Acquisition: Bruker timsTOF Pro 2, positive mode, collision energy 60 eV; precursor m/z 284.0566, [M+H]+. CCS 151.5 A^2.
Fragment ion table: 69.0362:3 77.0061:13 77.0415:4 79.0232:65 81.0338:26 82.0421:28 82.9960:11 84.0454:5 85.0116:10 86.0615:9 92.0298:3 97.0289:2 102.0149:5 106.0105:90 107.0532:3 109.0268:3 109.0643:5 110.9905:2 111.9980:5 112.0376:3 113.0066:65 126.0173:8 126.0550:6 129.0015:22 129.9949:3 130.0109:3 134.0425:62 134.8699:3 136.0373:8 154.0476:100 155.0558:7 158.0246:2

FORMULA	C10H12F3NO3S
SMILES	Cc1occc1S(=O)C(C)C(=O)NCC(F)(F)F
